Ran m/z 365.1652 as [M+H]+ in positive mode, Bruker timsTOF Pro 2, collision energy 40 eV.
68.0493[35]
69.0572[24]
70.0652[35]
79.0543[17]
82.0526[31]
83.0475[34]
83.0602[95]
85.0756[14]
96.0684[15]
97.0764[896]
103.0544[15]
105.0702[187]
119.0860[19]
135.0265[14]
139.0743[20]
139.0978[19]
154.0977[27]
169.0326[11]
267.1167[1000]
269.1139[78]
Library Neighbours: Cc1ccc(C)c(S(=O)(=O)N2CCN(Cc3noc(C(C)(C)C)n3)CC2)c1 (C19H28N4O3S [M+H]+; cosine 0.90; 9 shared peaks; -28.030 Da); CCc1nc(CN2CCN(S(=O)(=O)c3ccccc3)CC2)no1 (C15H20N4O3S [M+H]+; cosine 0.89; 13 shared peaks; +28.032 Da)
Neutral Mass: 364.1569
Candidate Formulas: C17H22ClFN6 (+0.2 ppm), C19H25ClF4 (-0.5 ppm), C17H24N4O3S (+2.8 ppm), C10H18F6N8 (+5.7 ppm), C18H25N2O4P (+7.5 ppm); 76 CHNOPSFCl formulas within 10 ppm
Formula: C17H24N4O3S
Groups: tertiary amine; sulfonamide; benzene ring; piperazine
Name: 1-[(5-ethyl-1,2,4-oxadiazol-3-yl)methyl]-4-(2-ethylbenzenesulfonyl)piperazine
Smiles: CCc1nc(CN2CCN(S(=O)(=O)c3ccccc3CC)CC2)no1
